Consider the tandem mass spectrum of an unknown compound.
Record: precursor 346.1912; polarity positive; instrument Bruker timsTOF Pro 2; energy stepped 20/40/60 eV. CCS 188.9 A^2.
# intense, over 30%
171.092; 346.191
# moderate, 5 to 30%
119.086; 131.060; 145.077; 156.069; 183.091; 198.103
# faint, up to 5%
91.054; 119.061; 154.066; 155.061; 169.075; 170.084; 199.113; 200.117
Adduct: [M+H]+
Neutral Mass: 345.1841
Precursor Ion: C22H24N3O+
Fragments: 171.092 C11H11N2+, 156.069 C10H8N2+, 119.086 C9H11+
Diagnostic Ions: 91.054 = benzyl/tropylium
Formula: C22H23N3O
Rdbe: 13
Groups: amide, benzene ring, pyridine
Smiles: Cc1cccc(C(C)C(=O)N2CC=C(c3c[nH]c4ncccc34)CC2)c1
